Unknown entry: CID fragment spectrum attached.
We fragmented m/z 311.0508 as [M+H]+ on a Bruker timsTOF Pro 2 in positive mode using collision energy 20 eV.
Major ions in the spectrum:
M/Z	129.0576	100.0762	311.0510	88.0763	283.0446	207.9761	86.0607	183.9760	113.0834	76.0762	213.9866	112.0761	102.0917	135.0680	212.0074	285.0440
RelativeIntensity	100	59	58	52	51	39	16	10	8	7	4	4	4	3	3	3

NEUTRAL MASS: 310.0429
PRECURSOR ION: C12H16BrN4O+
FORMULA: C12H15BrN4O
RDBE: 7
GROUPS: alcohol, tertiary amine, benzene ring, aryl bromide
SMILES: CN(CCO)Cc1cn(-c2ccc(Br)cc2)nn1
